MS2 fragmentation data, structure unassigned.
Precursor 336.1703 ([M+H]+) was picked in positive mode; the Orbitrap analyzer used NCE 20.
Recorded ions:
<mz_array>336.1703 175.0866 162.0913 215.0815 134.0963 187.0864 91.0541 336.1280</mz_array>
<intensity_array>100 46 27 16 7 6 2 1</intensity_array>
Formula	C20H21N3O2
Smiles	CCc1nc(OCC(=O)N(CC)c2ccccc2)c2ccccc2n1
